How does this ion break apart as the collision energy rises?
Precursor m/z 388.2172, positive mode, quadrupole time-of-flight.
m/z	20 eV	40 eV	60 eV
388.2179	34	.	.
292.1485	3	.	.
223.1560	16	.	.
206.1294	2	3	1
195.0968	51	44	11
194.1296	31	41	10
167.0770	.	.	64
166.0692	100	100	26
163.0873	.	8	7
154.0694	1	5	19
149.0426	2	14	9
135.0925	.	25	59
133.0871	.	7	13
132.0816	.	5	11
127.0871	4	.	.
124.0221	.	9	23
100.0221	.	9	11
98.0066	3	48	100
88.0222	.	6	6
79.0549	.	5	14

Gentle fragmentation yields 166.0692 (C9H12NS+) as the main ion, while stronger fragmentation makes 98.0066 (C4H4NS+) the main ion.
Adduct: [M+H]+
Formula: C20H29N5OS
Smiles: C1C(=O)N(C)C(c2cnn(C)c2C)C1CNCc1cnc(C2CCCC2)s1
